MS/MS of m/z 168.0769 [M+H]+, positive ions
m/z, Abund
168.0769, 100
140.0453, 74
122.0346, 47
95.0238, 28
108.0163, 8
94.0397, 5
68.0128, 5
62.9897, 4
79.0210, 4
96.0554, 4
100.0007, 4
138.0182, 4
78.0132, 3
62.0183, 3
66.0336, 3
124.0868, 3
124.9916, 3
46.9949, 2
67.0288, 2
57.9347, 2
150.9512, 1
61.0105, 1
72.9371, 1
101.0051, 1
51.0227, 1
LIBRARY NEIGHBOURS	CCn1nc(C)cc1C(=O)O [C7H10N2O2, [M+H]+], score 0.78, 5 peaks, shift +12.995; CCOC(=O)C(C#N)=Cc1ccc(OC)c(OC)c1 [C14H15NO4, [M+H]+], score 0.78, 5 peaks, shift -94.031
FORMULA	C7H9N3O2
FRAGMENTS	140.0453 C5H6N3O2+; 122.0346 C5H4N3O+; 95.0238 C4H3N2O+
NEUTRAL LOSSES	C2H4 (ethylene) to 140.0453
RDBE	5
SMILES	O=C(O)c1cnn2c1NCCC2
INSTRUMENT	Orbitrap ID-X
COLLISION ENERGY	merged NCE 20/45/60
